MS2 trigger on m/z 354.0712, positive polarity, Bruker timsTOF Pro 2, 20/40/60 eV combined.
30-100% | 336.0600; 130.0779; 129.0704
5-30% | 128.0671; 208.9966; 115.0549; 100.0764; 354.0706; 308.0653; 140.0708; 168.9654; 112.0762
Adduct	[M+H]+
Neutral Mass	353.0627
Precursor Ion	C16H21BrNO3+
Fragments	336.0600 C16H19BrNO2+, 208.9966 C10H10Br+, 130.0779 C10H10+, 129.0704 C10H9+, 115.0549 C9H7+
Neutral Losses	H2O (water) to 336.0600
Formula	C16H20BrNO3
Rdbe	7
Groups	carboxylic acid; amide; benzene ring; pyrrolidine; aryl bromide
Smiles	CC(CC(=O)O)CC(=O)N1CCCC1c1cccc(Br)c1
